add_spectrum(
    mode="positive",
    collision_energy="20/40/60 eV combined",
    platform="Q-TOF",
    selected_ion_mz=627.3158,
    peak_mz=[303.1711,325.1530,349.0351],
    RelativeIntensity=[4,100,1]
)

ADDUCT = [2M+Na]+
FORMULA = C17H22N2O3
